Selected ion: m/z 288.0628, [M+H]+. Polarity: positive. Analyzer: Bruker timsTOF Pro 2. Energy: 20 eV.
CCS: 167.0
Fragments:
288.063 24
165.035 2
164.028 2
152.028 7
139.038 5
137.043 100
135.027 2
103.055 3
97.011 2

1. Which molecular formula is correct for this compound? C14H13N3S2
2. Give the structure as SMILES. c1csc(C(Nc2ncnc3sccc23)C2CC2)c1
